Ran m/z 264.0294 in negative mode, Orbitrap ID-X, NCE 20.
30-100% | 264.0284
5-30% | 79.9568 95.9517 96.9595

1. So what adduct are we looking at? [M-H]-
2. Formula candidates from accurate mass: C7H11N3O6S (-0.7 ppm), C6H6F3N7S (+3.5 ppm), C8H12FN3O2S2 (+4.5 ppm); 18 CHNOPSFCl formulas within 5 ppm
3. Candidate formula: C7H11N3O6S
4. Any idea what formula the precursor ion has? C7H10N3O6S-
5. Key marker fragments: 96.9595 = hydrogen sulfate; 79.9568 = SO3 radical anion
6. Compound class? Amino acids, peptides, and analogues
7. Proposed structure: NC(=O)C1CCC2CN1C(=O)N2OS(=O)(=O)O
8. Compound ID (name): Avibactam
